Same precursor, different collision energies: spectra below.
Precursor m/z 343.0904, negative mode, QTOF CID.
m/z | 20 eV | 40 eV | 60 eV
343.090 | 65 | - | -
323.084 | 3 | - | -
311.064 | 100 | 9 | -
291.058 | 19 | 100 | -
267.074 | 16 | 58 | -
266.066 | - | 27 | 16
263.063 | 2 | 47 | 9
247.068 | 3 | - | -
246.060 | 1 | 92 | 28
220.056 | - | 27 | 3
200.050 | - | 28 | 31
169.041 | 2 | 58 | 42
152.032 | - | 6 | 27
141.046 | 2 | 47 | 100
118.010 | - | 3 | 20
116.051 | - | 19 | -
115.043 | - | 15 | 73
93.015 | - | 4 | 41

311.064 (C17H9F2N2O2-) is most intense at low collision energy but is overtaken by 141.046 (C9H5N2-) at high collision energy.
Adduct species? [M-H]-
Major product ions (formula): 311.064 C17H9F2N2O2-, 291.058 C17H8FN2O2-, 267.074 C16H9F2N2-, 263.063 C16H8FN2O-, 169.041 C10H5N2O-, 152.032 C8H4F2N-, 141.046 C9H5N2-, 118.010 C7HFN-
Which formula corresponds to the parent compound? C18H14F2N2O3
Output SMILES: COC(=O)C(NC(=O)c1cccc2[nH]ccc12)c1cc(F)ccc1F
